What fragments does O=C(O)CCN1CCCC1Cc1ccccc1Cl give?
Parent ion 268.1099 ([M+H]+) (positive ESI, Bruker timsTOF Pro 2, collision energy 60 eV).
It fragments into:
strong (>30%): 125.016
medium (5-30%): 89.039 99.000 115.055 116.063 128.062 129.070
weak (<5%): 103.055
